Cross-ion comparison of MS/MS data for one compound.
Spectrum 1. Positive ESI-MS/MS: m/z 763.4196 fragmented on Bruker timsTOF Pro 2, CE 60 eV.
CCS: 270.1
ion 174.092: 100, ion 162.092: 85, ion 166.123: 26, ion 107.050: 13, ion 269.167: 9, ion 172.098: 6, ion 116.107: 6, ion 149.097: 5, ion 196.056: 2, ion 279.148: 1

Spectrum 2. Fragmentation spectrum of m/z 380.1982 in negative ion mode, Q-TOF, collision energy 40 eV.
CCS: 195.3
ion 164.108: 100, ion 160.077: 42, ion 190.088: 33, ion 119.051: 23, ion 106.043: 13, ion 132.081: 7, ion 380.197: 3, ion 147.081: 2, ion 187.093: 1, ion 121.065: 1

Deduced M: 381.2062 from 763.4196 as [2M+H]+, 381.2055 from 380.1982 as [M-H]-.
Formula: C22H27N3O3
Fragments: from the [M-H]- precursor, 190.088 C11H12NO2-, 164.108 C10H14NO-, 160.077 C10H10NO-, 132.081 C9H10N-, 119.051 C8H7O-
Smiles: CC(CCc1ccc(O)cc1)NC(=O)NCc1ccc(N2CCCC2=O)cc1
Name: 3-[4-(4-hydroxyphenyl)butan-2-yl]-1-{[4-(2-oxopyrrolidin-1-yl)phenyl]methyl}urea
